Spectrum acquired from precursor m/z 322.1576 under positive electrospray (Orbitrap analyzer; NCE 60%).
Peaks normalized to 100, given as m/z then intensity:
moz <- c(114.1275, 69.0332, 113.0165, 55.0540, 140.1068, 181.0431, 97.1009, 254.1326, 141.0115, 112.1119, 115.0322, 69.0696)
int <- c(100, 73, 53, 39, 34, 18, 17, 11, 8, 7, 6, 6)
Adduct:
[M+H]+
Formula:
C16H23N3O2S
Proposed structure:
CCC1CCCCN1C(=O)Cc1csc(NC(=O)C2CC2)n1
